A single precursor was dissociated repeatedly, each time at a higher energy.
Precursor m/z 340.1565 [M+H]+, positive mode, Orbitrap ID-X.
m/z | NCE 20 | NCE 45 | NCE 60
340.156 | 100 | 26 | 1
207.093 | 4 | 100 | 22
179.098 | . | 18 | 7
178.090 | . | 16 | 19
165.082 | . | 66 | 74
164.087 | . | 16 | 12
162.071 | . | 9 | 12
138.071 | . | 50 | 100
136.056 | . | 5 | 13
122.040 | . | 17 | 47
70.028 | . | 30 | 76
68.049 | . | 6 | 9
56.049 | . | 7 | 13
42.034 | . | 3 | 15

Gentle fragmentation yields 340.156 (C18H19FN5O+) as the main ion, while stronger fragmentation makes 138.071 (C8H9FN+) the main ion.
Q: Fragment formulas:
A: 207.093 C11H12FN2O+, 179.098 C10H12FN2+, 178.090 C10H11FN2+, 165.082 C9H10FN2+, 164.087 C10H11FN+, 162.071 C10H9FN+, 138.071 C8H9FN+, 136.056 C8H7FN+
Q: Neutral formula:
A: C18H18FN5O
Q: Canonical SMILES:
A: Cc1cn2nc(C(=O)N3CCN(c4ccccc4F)CC3)ccc2n1
